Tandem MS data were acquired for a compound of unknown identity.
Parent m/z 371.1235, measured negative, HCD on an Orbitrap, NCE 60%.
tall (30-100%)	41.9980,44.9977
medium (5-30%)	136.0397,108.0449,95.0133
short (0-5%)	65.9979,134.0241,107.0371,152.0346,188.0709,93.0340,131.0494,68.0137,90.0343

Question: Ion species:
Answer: [M+HCOO]-
Question: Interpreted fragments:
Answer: 136.0397 C7H6NO2-; 134.0241 C7H4NO2-; 108.0449 C6H6NO-; 107.0371 C6H5NO-; 95.0133 C5H3O2-; 65.9979 C3NO-; 44.9977 CHO2-; 41.9980 CNO-
Question: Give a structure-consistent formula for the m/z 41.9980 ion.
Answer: CNO-
Question: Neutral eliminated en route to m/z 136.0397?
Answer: C12H13NO4
Question: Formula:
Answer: C18H18N2O4
Question: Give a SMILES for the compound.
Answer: O=C(NCC1(O)CCc2ccccc21)Nc1ccc2c(c1)OCO2
